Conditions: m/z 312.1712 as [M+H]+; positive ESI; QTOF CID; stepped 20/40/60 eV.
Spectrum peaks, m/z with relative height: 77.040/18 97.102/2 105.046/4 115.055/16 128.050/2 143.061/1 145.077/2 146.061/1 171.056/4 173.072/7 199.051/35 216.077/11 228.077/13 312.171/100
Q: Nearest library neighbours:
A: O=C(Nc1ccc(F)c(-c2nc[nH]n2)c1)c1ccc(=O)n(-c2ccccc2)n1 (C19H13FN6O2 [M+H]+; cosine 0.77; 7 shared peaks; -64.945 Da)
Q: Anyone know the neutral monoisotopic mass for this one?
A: 311.1634
Q: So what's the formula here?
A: C18H21N3O2
Q: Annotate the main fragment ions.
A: 228.077 C12H10N3O2+, 216.077 C11H10N3O2+, 199.051 C11H7N2O2+, 173.072 C10H9N2O+, 171.056 C10H7N2O+, 77.040 C6H5+
Q: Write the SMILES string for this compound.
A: CC1(C)C(NC(=O)c2ccc(=O)n(-c3ccccc3)n2)C1(C)C
